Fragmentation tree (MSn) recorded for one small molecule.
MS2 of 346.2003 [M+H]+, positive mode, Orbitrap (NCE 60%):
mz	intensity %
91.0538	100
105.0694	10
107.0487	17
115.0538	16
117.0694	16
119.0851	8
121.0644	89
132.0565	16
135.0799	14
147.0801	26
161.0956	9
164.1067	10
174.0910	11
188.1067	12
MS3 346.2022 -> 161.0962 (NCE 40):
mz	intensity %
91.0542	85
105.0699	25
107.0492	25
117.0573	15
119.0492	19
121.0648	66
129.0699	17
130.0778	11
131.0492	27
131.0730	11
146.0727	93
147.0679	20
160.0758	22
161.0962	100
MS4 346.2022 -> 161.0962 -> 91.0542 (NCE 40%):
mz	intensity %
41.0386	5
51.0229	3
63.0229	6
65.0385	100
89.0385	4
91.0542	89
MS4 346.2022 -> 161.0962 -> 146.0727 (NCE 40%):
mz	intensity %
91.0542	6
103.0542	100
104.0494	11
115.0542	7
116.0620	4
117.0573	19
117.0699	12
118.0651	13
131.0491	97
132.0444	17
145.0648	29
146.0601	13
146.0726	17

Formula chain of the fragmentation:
C20H28NO4+ -(C9H15NO3)-> C11H13O+ -(C4H6O)-> C7H7+
C20H28NO4+ -(C9H15NO3)-> C11H13O+ -(CH3)-> C10H10O+
Chemical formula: C20H27NO4. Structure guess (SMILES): COc1ccc(C(O)C(C)NC(C)C(O)c2ccc(OC)cc2)cc1.
